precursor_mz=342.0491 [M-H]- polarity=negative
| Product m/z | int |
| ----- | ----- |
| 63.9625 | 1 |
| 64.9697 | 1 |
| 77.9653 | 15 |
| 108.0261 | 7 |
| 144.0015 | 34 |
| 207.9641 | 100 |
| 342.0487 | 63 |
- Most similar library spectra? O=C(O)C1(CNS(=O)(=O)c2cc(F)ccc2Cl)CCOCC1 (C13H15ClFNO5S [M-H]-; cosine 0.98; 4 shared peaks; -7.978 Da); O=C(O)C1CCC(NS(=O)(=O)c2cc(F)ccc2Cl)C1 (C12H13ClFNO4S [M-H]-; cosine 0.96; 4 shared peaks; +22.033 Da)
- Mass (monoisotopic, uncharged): 343.0558
- Write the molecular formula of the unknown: C14H15ClFN3O2S
- Which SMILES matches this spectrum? O=S(=O)(NCc1cnn2c1CCCC2)c1cc(F)ccc1Cl
- Which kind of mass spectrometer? Bruker timsTOF Pro 2
- CE: 20/40/60 eV combined
- CCS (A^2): 172.8
